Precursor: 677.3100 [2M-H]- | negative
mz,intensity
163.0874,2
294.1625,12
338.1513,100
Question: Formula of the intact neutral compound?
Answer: C19H21N3O3
Question: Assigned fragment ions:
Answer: 338.1513 C19H20N3O3-; 294.1625 C18H20N3O-
Question: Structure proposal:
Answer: Cn1cc(C2CC2C(=O)N2CCC(CC(=O)O)c3ccccc32)cn1
Question: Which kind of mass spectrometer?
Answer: Bruker timsTOF Pro 2
Question: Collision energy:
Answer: 40 eV
Question: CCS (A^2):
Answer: 250.7
